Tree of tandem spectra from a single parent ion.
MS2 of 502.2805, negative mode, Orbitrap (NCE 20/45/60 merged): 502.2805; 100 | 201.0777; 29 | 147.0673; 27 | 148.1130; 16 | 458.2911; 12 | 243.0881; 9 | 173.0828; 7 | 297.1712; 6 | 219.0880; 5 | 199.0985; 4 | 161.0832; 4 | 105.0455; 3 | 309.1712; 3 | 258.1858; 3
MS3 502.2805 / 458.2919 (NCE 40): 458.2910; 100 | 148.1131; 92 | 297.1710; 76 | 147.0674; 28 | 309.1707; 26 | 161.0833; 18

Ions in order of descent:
C29H36N5O3-, minus CO2 gives C28H36N5O-
{"adduct": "[M-H]-", "formula": "C29H37N5O3", "name": "Filibuvir", "smiles": "O=C1OC(CCc2cc(CC)nc(CC)c2)(C2CCCC2)CC(O)=C1Cc1nc2nc(C)cc(C)n2n1"}
